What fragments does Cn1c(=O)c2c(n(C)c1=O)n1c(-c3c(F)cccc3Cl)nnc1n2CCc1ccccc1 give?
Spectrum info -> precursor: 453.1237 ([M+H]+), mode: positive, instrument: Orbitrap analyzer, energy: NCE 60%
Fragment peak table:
<pre>
105.069 = 1.00 (C8H9+)
213.113 = 0.19
152.045 = 0.14
109.050 = 0.12
79.054 = 0.09 (C6H7+)
91.054 = 0.08 (C7H7+)
103.054 = 0.08 (C8H7+)
194.067 = 0.08
145.076 = 0.07
130.065 = 0.07
172.086 = 0.06
186.102 = 0.05
</pre>
